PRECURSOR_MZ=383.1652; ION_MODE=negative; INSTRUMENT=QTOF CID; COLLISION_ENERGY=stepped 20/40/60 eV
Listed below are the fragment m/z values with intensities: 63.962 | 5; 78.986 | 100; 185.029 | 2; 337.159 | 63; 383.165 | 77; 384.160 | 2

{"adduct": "[M+HCOO]-", "neutral_mass": "338.1664", "candidate_formulas": "C17H26N2O3S (+1.7 ppm), C15H28FO5P (+3.4 ppm), C14H24F2N2O5 (+4.9 ppm), C19H24F2O3 (-7.0 ppm), C17H23FN2O4 (+8.3 ppm); 43 CHNOPSFCl formulas within 10 ppm", "formula": "C17H26N2O3S", "smiles": "CS(=O)(=O)CCCNC(=O)NC1CCCC1Cc1ccccc1", "name": "1-(2-benzylcyclopentyl)-3-(3-methanesulfonylpropyl)urea"}
